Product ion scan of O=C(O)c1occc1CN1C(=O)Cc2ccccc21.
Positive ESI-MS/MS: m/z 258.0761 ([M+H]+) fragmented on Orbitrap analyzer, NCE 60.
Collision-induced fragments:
major [30-100%]: 91.054, 97.028, 118.065, 125.023, 212.071
moderate [5-30%]: 129.070, 184.076, 194.060
